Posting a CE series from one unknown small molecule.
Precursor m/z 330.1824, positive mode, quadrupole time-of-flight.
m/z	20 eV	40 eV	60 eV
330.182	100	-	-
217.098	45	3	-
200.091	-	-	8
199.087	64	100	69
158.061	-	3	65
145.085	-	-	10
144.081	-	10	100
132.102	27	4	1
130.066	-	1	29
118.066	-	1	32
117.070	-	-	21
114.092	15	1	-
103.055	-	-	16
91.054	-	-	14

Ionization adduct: [M+H]+
Based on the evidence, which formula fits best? C18H23N3O3
What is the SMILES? COC1CC(CO)N(C(=O)c2nc(-c3cccc(C)c3)[nH]c2C)C1
